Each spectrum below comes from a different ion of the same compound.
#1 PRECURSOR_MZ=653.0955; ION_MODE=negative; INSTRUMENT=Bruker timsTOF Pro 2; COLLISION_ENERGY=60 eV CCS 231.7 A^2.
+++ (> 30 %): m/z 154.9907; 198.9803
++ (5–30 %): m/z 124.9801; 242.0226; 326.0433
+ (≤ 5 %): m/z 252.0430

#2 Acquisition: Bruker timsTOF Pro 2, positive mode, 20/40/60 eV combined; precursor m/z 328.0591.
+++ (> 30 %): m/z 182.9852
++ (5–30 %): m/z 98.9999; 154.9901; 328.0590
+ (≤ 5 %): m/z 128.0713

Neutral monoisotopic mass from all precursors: 327.0514 from 653.0955 as [2M-H]-, 327.0518 from 328.0591 as [M+H]+.
formula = C14H14ClNO6
fragments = from the [2M-H]- precursor, 326.0433 C14H13ClNO6-, 242.0226 C10H9ClNO4-, 154.9907 C7H4ClO2-, 124.9801 C6H2ClO-
smiles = O1COc2c(Cl)cc(C(=O)N3CCOC(CC(=O)O)C3)cc21
